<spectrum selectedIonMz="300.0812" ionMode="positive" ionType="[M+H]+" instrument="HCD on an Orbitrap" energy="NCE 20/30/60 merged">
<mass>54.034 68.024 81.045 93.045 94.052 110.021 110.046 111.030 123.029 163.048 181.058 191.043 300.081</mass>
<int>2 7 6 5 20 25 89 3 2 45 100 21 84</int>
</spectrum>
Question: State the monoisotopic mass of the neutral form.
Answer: 299.0742
Question: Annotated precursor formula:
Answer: C10H9F3N7O+
Question: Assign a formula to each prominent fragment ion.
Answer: 163.048 C6H6F3N2+, 110.046 C3H4N5+, 68.024 C2H2N3+
Question: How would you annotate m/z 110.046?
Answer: C3H4N5+
Question: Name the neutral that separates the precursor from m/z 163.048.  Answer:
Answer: C4H3N5O
Question: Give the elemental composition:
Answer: C10H8F3N7O
Question: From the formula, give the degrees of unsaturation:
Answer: 9
Question: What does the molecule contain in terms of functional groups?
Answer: pyrazole, trifluoromethyl
Question: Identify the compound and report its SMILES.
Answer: n1cn[nH]c1-c1noc(Cc2ccn(CC(F)(F)F)n2)n1
